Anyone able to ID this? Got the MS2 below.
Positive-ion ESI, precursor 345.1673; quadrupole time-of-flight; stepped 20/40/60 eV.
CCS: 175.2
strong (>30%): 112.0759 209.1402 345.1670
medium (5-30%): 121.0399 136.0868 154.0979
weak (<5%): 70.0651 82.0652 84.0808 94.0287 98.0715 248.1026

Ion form [M+H]+; neutral M computed as 345.1673 - 1.0073 = 344.1600.
formula_candidates=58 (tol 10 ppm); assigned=C16H20N6O3; error=+1.0 ppm; rdbe=10
Interpretation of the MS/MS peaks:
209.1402 C10H17N4O+, loss of C6H4N2O2
154.0979 C7H12N3O+, loss of C9H9N3O2
136.0868 C7H10N3+, loss of C9H11N3O3
121.0399 C6H5N2O+, loss of C10H16N4O2
112.0759 C6H10NO+, loss of C10H11N5O2
Annotated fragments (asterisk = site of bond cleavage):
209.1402 *CN1CCOC(Cn2nc(C)nc2C)C1
136.0868 *CC(*)Cn1nc(C)nc1C
112.0759 *CC1CN(C*)CCO1
Formula C16H20N6O3 - structure Cc1nc(C)n(CC2CN(Cc3nc(-c4ccoc4)no3)CCO2)n1.
